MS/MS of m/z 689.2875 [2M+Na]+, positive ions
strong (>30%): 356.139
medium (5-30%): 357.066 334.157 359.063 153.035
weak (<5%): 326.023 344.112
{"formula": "C17H20FN3O3", "rdbe": "9", "instrument": "Bruker timsTOF Pro 2", "collision_energy": "20/40/60 eV combined", "ccs": "247.0"}
